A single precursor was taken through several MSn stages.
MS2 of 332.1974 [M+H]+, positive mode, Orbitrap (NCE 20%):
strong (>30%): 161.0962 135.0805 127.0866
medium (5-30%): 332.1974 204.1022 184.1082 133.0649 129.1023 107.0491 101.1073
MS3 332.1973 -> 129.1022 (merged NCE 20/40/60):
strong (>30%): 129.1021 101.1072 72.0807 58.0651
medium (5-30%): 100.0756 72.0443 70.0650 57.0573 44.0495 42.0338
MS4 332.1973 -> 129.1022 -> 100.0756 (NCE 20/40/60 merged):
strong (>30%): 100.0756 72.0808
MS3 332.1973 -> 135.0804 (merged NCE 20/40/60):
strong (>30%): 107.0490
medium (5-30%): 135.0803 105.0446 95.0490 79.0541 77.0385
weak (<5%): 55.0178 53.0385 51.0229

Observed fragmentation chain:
C18H26N3O3+ -(C12H13NO2)-> C6H13N2O+ -(CH3N)-> C5H10NO+
C18H26N3O3+ -(C9H15N3O2)-> C9H11O+
formula	C18H25N3O3
smiles	CCOc1ccc(C2CC2NC(=O)N2CC(=O)N(C)C(C)C2)cc1
